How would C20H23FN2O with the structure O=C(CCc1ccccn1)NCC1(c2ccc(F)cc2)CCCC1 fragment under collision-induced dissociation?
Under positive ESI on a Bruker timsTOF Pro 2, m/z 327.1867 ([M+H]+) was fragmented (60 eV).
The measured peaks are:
134.0604|21.8 = C8H8NO+;109.0450|13.4 = C7H6F+
106.0654|100.0 = C7H8N+;78.0340|19.4 = C5H4N+
77.0388|2.1 = C6H5+
CCS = 176.2
